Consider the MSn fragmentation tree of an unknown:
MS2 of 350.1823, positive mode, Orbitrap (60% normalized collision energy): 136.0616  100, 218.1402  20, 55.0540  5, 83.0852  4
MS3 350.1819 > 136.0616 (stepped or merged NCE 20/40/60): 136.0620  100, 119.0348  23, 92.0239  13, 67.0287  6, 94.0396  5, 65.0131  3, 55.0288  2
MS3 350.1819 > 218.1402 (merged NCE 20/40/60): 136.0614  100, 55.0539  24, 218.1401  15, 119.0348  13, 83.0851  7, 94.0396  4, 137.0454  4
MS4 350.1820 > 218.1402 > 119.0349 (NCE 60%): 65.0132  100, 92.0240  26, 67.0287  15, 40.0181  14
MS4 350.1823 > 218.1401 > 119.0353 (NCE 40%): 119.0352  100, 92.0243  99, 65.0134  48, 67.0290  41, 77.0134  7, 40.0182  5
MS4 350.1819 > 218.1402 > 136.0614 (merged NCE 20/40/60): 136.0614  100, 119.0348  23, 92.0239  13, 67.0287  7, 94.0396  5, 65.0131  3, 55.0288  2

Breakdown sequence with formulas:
C16H24N5O4+ -(C11H18O4)-> C5H6N5+
C16H24N5O4+ -(C5H8O4)-> C11H16N5+ -(C6H13N)-> C5H3N4+
C16H24N5O4+ -(C5H8O4)-> C11H16N5+ -(C6H13N)-> C5H3N4+
C16H24N5O4+ -(C5H8O4)-> C11H16N5+ -(C6H10)-> C5H6N5+
- Ionization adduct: [M+H]+
- What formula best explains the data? C16H23N5O4
- Output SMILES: OCC1OC(n2cnc3c(NC4CCCCC4)ncnc32)C(O)C1O
- Give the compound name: N6-Cyclohexyladenosine
